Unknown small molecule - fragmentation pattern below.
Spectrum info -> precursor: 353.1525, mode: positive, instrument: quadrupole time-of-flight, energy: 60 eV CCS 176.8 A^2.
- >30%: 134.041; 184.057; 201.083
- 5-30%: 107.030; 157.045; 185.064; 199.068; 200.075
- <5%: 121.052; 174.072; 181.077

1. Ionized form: [M+H]+
2. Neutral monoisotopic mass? 352.1448
3. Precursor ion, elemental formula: C18H18FN6O+
4. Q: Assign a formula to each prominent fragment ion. 201.083 C12H10FN2+, 184.057 C12H7FN+, 134.041 C8H5FN+
5. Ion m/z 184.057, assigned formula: C12H7FN+
6. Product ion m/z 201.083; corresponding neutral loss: C6H8N4O
7. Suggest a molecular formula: C18H17FN6O
8. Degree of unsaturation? 13
9. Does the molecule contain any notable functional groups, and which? methoxy; tertiary amine; nitrile; benzene ring; pyrrolidine; aryl fluoride
10. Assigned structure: COC1CC(c2nnc3cnccn23)N(Cc2cc(F)ccc2C#N)C1
